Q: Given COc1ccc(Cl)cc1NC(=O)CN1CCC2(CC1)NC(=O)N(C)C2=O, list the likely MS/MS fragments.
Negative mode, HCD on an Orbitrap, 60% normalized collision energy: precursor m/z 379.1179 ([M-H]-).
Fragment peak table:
strong (>30%): 140.998 142.006 167.985
medium (5-30%): 81.045 [C4H5N2-] 156.021 166.061 194.092
weak (<5%): 151.991 [C7H3ClNO-]
